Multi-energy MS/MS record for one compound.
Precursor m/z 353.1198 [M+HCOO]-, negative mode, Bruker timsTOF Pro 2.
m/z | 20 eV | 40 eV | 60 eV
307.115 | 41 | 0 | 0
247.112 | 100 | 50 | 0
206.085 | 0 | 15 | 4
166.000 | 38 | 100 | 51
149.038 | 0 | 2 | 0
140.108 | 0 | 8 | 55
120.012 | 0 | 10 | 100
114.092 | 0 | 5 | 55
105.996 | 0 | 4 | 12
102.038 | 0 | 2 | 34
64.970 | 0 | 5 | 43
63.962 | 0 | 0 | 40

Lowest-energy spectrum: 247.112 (C10H19N2O3S-) on top. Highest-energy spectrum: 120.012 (C3H6NO2S-) on top.
FRAGMENTS	307.115 C12H23N2O3S2-, 247.112 C10H19N2O3S-, 206.085 C8H16NO3S-, 166.000 C4H8NO2S2-, 140.108 C8H14NO-, 120.012 C3H6NO2S-, 114.092 C6H12NO-, 105.996 C2H4NO2S-
FORMULA	C12H24N2O3S2
SMILES	CCC(CC)C(=O)NCCS(=O)(=O)N1CCSCC1
